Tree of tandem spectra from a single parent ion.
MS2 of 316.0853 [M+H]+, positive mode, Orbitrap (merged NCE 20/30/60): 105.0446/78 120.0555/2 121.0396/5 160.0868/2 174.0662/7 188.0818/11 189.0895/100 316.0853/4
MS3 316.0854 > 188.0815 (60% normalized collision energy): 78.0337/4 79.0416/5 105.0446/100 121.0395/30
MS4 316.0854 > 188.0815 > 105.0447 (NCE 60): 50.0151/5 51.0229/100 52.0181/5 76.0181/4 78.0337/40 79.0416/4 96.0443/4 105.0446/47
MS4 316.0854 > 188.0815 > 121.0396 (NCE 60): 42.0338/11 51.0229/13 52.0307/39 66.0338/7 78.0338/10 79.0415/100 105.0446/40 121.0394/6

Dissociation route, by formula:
C16H15ClN3O2+ -(C6H5ClO)-> C10H10N3O+
1. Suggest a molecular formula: C16H14ClN3O2
2. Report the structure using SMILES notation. CC(C)(Oc1ccc(Cl)cc1)c1nc(-c2ccncc2)no1
